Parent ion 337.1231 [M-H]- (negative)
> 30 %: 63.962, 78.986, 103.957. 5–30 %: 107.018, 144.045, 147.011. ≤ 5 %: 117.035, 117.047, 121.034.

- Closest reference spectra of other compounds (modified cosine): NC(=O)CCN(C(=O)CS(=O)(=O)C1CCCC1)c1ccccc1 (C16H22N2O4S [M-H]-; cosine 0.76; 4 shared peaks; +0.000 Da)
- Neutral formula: C16H22N2O4S
- State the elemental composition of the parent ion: C16H21N2O4S-
- Compound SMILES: CC(C)S(=O)(=O)CC(=O)N1CCNC(=O)CC1c1ccccc1
- MS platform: Bruker timsTOF Pro 2
- Energy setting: 60 eV
- Collision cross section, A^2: 181.5
